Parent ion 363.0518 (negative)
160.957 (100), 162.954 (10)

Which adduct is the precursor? [M+HCOO]-
Empirical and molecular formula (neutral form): C13H16Cl2N2O3
Which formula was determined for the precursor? C14H17Cl2N2O5-
Substructures: alcohol, urea, benzene ring, aryl chloride
Write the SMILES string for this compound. C=CCNC(=O)NCC(O)COc1cccc(Cl)c1Cl
Structure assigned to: 1-[3-(2,3-dichlorophenoxy)-2-hydroxypropyl]-3-(prop-2-en-1-yl)urea
Which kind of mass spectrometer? Bruker timsTOF Pro 2
Collision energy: 20 eV
Collision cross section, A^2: 181.3
